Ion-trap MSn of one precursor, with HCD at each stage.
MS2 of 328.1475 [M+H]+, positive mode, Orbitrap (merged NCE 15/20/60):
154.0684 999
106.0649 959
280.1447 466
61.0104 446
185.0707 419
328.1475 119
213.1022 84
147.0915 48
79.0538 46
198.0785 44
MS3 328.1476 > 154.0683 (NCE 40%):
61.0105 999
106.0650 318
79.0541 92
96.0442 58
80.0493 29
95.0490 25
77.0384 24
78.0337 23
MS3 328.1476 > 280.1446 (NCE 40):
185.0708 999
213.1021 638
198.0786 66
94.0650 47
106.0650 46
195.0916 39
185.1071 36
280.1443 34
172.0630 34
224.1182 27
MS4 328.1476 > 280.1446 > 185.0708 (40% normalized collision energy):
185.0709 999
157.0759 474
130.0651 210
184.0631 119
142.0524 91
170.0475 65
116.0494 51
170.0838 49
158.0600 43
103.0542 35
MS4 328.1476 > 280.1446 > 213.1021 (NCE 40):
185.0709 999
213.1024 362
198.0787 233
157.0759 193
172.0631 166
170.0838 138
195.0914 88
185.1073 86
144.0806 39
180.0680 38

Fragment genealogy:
C18H22N3OS+ -(C10H10N2O)-> C8H12NS+
C18H22N3OS+ -(CH4S)-> C17H18N3O+ -(C6H9N)-> C11H9N2O+
C18H22N3OS+ -(CH4S)-> C17H18N3O+ -(C4H5N)-> C13H13N2O+
formula	C18H21N3OS
smiles	S(C)CCC(C(=O)Nc1ccc2c(ccn2C)c1)n1cccc1
name	N-(1-methyl-1H-indol-5-yl)-4-(methylsulfanyl)-2-(1H-pyrrol-1-yl)butanamide
